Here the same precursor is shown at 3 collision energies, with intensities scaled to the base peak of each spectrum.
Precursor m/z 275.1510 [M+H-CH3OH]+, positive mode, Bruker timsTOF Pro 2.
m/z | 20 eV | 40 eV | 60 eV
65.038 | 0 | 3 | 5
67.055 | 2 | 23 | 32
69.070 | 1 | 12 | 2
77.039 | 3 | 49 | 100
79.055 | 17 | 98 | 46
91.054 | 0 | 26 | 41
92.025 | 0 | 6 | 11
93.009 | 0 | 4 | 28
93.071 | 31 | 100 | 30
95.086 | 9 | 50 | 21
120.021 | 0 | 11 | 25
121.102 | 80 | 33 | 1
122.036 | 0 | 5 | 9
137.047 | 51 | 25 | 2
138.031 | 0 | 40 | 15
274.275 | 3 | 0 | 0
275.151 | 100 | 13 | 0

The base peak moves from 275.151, C14H19N4O2+, at the lowest energy to 77.039, C6H5+, at the highest.
{"fragments": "137.047 C5H5N4O+, 120.021 C5H2N3O+, 95.086 C7H11+, 93.071 C7H9+, 93.009 C4HN2O+, 92.025 C4H2N3+, 91.054 C7H7+, 79.055 C6H7+", "formula": "C15H22N4O3", "name": "1-(6-cyclopropylpyridazin-3-yl)-3-[2-(oxan-2-yloxy)ethyl]urea", "smiles": "O=C(NCCOC1CCCCO1)Nc1ccc(C2CC2)nn1"}
